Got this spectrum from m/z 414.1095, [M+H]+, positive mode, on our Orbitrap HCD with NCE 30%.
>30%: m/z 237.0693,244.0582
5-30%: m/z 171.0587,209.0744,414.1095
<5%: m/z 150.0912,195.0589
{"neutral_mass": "413.1021", "precursor_ion": "C18H19F3N3O3S+", "formula": "C18H18F3N3O3S", "rdbe": "10", "smiles": "CC(C)c1cc(=O)n2c(n1)SCC2CC(=O)Nc1ccc(OC(F)(F)F)cc1"}
